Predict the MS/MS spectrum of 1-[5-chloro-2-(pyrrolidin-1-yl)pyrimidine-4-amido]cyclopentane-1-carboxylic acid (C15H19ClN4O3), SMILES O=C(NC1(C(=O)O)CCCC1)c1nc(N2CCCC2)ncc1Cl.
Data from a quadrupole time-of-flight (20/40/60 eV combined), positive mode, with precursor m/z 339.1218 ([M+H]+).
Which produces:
masses = { 339.1235, 293.1175, 275.1068, 265.1224, 209.0597, 184.0642, 182.0489, 153.0221, 140.0016, 128.0015, 112.9904, 85.9796 };
heights = { 100, 53, 9, 12, 7, 4, 77, 3, 32, 5, 7, 3 };
ion = ["C15H20ClN4O3+", "C14H18ClN4O+", "C14H16ClN4+", "C13H18ClN4+", "", "C8H11ClN3+", "C8H9ClN3+", "C7H6ClN2+", "C5H3ClN3+", "C4H3ClN3+", "C4H2ClN2+", ""]
Collision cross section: 180.1
